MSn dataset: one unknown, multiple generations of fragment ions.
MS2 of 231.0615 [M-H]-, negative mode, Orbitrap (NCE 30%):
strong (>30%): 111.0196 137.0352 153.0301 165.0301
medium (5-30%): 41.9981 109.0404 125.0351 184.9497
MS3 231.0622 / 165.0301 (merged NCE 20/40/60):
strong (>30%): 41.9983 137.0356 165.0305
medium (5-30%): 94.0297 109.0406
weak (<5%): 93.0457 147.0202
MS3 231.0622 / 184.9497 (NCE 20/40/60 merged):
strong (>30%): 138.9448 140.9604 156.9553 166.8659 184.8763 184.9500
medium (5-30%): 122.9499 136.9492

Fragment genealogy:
C8H11N2O6-, minus CH6O3 gives C7H5N2O3-
Question: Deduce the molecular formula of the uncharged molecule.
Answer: C8H12N2O6
Question: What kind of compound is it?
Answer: Amino acids, peptides, and analogues
Question: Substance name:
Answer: kifunensine
Question: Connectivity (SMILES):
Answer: O=C1NC2C(O)C(O)C(O)C(CO)N2C1=O
